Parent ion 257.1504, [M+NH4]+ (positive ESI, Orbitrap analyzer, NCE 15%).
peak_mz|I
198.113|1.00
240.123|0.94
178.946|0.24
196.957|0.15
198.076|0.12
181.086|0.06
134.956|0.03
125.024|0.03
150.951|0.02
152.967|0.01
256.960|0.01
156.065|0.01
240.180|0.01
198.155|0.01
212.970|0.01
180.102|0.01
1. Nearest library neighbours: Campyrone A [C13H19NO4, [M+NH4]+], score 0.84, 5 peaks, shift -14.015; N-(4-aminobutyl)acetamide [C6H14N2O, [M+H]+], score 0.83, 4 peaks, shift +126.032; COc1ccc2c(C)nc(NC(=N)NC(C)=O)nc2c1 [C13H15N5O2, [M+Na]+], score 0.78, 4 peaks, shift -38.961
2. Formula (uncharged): C12H17NO4
3. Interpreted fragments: 240.123 C12H18NO4+, 198.113 C10H16NO3+, 198.076 C9H12NO4+, 181.086 C10H13O3+
4. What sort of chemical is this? Pyrans / Pyranones and derivatives
5. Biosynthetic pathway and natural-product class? Polyketides; Cyclic polyketides
6. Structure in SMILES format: COc1cc(C(NC(C)=O)C(C)C)oc(=O)c1
7. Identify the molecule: Campyrone C
